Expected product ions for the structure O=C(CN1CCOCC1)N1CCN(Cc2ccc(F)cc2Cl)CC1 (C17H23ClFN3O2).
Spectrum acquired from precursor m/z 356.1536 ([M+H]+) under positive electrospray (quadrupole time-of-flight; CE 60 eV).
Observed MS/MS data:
TALL (>30%) at m/z 100.0759.
MEDIUM (5-30%) at m/z 70.0652	72.0810.
SHORT (<5%) at m/z 143.0062.
CCS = 190.2
